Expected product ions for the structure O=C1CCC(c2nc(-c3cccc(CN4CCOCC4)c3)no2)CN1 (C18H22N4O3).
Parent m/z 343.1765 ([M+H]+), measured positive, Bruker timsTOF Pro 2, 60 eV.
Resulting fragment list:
m/z 256.107[57] 186.080[7] 185.072[100] 159.054[6] 132.044[52] 131.061[80] 117.058[6] 116.050[82] 104.050[21] 90.047[7] 89.039[13] 77.038[17].
